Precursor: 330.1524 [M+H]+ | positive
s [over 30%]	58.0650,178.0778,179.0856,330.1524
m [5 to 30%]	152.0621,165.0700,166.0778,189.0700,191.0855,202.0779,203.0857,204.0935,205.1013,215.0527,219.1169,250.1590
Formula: C19H23NO2S
Fragments: 179.0856 C14H11+; 178.0778 C14H10+; 58.0650 C3H8N+
Smiles: CN(C)CCCC1c2ccccc2-c2ccccc2CS1(=O)=O
Instrument: Orbitrap ID-X, MSn scans merged into one pseudo-MS2
Collision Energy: stepped or merged NCE 20/40/45/60
